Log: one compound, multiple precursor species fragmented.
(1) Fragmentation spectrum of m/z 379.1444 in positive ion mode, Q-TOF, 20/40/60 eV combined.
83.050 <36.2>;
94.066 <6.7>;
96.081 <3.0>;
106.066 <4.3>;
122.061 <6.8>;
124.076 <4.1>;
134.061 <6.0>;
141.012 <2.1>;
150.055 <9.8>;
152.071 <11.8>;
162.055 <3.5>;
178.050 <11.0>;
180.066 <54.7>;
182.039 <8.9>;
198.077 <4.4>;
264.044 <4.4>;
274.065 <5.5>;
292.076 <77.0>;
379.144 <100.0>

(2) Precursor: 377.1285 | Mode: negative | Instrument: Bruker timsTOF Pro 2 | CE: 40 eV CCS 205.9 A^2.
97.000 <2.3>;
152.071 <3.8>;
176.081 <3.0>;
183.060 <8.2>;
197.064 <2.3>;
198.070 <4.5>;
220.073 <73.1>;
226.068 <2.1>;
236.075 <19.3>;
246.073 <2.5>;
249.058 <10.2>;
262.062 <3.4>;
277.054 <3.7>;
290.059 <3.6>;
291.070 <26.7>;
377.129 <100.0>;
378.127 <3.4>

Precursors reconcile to 378.1371 from 379.1444 as [M+H]+; 378.1358 from 377.1285 as [M-H]-.
FORMULA	C17H22N4O4S
FRAGMENTS	from the [M+H]+ precursor, 292.076 C13H14N3O3S+; 180.066 C9H10NO3+; 178.050 C9H8NO3+; 152.071 C8H10NO2+; 83.050 C5H7O+
SMILES	O=C(Nc1nc(CN2CCOCC2)cs1)c1coc(C2CCOCC2)n1
NAME	N-{4-[(morpholin-4-yl)methyl]-1,3-thiazol-2-yl}-2-(oxan-4-yl)-1,3-oxazole-4-carboxamide
